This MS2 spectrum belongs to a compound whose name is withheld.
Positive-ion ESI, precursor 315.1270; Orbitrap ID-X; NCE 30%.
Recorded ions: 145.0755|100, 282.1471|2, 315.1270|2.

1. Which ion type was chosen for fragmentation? [M+H]+
2. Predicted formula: C16H18N4OS
3. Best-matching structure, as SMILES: CCCc1cc(=O)nc(SCc2nc3ccccc3n2C)[nH]1
